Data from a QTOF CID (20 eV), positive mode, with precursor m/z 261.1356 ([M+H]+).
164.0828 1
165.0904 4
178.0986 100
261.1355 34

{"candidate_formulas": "C13H16N4O2 (+3.8 ppm), C7H18F2N4O4 (-5.0 ppm), C8H16F4N4O (+8.8 ppm); 12 CHNOPSFCl formulas within 10 ppm", "formula": "C13H16N4O2", "fragments": "178.0986 C9H12N3O+", "smiles": "Cc1cc(CN2CCc3nn(C)c(=O)cc3C2)on1"}
